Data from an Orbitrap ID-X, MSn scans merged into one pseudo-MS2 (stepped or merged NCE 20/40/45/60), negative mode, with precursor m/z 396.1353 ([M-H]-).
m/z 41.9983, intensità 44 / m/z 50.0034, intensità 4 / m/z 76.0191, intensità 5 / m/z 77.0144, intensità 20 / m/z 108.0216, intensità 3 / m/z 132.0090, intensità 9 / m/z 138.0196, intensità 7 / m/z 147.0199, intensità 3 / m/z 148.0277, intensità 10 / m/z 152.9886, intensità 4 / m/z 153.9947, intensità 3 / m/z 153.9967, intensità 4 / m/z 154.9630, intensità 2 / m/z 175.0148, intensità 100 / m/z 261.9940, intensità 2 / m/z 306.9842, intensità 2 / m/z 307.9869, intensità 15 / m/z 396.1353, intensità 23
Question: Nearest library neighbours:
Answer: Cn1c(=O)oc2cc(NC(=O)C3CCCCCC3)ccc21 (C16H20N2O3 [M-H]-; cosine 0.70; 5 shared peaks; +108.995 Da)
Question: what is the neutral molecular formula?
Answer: C21H20FN3O4
Question: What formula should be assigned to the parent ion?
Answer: C21H19FN3O4-
Question: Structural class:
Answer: Organoheterocyclic compounds > Piperidines > Benzylpiperidines
Question: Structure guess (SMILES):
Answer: O=C(Nc1ccc2[nH]c(=O)oc2c1)C(=O)N1CCC(Cc2ccc(F)cc2)CC1
Question: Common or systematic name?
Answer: Radiprodil
